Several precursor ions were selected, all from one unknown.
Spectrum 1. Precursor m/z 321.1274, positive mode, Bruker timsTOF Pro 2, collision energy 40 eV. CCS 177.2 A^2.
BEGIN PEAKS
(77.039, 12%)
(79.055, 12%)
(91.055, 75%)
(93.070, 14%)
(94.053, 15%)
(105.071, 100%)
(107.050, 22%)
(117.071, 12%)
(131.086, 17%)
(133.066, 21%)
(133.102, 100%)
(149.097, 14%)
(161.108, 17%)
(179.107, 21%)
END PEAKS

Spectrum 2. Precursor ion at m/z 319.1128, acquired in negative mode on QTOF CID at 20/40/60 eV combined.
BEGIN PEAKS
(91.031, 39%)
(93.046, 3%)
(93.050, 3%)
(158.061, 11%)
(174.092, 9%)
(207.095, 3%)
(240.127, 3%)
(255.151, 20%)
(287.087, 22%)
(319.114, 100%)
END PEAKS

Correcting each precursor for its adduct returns 320.1201 from 321.1274 as [M+H]+, 320.1201 from 319.1128 as [M-H]-.
Formula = C16H20N2O3S
Fragments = from the [M+H]+ precursor, 133.102 C10H13+, 131.086 C10H11+, 107.050 C7H7O+, 94.053 C5H6N2+, 91.055 C7H7+
Smiles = COc1ccc(C(C)(C)C)cc1S(=O)(=O)Nc1ccccn1
